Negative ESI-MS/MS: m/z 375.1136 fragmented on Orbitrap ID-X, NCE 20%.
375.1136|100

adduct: [M-H]-
neutral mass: 376.1223
formula: C22H17FN2O3
precursor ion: C22H16FN2O3-
